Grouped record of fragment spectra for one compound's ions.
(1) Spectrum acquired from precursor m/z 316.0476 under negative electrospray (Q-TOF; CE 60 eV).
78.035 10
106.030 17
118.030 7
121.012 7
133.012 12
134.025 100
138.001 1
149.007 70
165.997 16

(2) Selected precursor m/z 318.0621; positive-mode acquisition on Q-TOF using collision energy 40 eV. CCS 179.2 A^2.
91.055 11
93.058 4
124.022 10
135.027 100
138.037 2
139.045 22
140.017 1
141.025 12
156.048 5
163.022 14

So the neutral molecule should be 317.0549 from 316.0476 as [M-H]-; 317.0548 from 318.0621 as [M+H]+.
FORMULA: C16H15NO2S2
FRAGMENTS: from the [M+H]+ precursor, 163.022 C9H7OS+; 141.025 C6H7NOS+; 139.045 C7H9NS+; 135.027 C8H7S+; 91.055 C7H7+
SMILES: CS(=O)c1ccc(NC(=O)C2CSc3ccccc32)cc1
